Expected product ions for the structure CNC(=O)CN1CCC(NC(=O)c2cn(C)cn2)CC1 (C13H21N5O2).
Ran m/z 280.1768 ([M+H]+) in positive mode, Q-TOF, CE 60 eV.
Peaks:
81.046	6
84.081	2
96.081	11
108.056	11
109.040	100
